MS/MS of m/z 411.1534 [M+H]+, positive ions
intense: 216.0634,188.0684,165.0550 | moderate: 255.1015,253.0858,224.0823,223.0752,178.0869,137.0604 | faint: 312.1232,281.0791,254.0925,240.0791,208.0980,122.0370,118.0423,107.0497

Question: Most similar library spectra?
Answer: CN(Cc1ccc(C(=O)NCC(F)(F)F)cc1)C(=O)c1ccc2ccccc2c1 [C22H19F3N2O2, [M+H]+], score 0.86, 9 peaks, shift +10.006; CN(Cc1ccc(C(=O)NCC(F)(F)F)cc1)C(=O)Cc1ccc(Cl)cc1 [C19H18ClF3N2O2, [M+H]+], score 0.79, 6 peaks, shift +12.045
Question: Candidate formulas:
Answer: C20H21F3N2O4 (+1.9 ppm), C25H24ClFO2 (+3.0 ppm), C18H32ClO4PS (+3.4 ppm), C18H29F2O4PS (-7.6 ppm), C10H25F3N8O2S2 (-8.0 ppm); 177 CHNOPSFCl formulas within 10 ppm
Question: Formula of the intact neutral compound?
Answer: C20H21F3N2O4
Question: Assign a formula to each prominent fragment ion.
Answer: 255.1015 C16H15O3+, 253.0858 C16H13O3+, 216.0634 C10H9F3NO+, 188.0684 C9H9F3N+, 165.0550 C9H9O3+
Question: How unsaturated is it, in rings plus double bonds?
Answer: 10
Question: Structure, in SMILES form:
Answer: COc1cc(OC)cc(C(=O)N(C)Cc2ccc(C(=O)NCC(F)(F)F)cc2)c1
Question: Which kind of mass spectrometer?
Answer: Bruker timsTOF Pro 2
Question: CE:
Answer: 40 eV
Question: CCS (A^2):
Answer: 201.3
